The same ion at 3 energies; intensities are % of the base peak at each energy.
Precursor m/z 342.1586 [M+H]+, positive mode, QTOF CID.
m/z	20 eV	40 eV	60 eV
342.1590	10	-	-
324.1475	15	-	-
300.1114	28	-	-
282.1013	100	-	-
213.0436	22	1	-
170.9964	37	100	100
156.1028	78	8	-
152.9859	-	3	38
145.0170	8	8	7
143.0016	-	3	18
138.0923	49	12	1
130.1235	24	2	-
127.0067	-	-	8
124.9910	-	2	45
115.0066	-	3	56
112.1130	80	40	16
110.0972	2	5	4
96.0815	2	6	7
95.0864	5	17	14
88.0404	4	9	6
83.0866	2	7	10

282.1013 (C13H17ClN3O2+) dominates at low energy and 170.9964 (C6H4ClN2O2+) at high energy.
FORMULA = C16H24ClN3O3
NAME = N-[5-chloro-2-(propan-2-yloxy)pyridin-3-yl]-4-hydroxy-4-methylazepane-1-carboxamide
SMILES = c1(NC(=O)N2CCCC(C)(O)CC2)cc(Cl)cnc1OC(C)C
